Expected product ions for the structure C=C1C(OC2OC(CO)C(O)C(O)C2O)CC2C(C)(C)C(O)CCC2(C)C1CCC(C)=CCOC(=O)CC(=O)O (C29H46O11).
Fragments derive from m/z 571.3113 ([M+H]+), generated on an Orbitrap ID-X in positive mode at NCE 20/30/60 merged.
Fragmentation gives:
DOMINANT, > 30 %: [269.227 [C20H29+],287.238 [C20H31O+]]
INTERMEDIATE, 5–30 %: [81.070 [C6H9+],93.070 [C7H9+],95.085 [C7H11+],105.070 [C8H9+],107.085 [C8H11+],109.101 [C8H13+],119.085 [C9H11+],133.101 [C10H13+],143.085 [C11H11+],145.101 [C11H13+],147.117 [C11H15+],157.101 [C12H13+],159.117 [C12H15+],161.133 [C12H17+],199.148 [C15H19+],213.164 [C16H21+],305.248 [C20H33O2+],373.238 [C23H33O4+]]
